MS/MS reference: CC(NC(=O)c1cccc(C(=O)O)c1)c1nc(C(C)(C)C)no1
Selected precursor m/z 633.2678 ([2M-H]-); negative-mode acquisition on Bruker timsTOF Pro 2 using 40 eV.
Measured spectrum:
++ 5 to 30%: 233.0564 272.1405
+++ over 30%: 316.1304
CCS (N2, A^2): 252.5
